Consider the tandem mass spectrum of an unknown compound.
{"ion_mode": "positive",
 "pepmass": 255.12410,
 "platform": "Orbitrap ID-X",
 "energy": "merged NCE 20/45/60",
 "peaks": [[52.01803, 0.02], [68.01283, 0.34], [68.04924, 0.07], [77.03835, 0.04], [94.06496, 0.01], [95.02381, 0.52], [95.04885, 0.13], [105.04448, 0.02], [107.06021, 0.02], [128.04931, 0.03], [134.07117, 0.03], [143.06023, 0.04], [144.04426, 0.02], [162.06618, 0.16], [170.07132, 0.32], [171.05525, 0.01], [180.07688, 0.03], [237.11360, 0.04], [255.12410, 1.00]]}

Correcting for [M+H]+, the parent compound comes out at 255.12410 - 1.0073 = 254.1168 Da.
We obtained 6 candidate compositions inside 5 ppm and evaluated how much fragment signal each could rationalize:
C14H14N4O +0.2 ppm, 99%
C6H16ClFN8 -0.9 ppm, 15%
C10H19FO6 +1.0 ppm, 2%
C14H22S2 +2.1 ppm, 2%
C11H15FN4O2 -4.3 ppm, 78%
Of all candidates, C14H14N4O explains the product ions best (+0.2 ppm, RDBE 10).
Explaining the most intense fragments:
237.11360 C14H13N4+, loss of water (H2O)
170.07132 C10H8N3+, loss of C4H7NO
162.06618 C8H8N3O+, loss of C6H7N
77.03835 C6H5+, loss of C8H10N4O; phenyl
Identified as Nc1nc(C2CC2)ncc1C(=O)Nc1ccccc1 (molecular formula C14H14N4O).
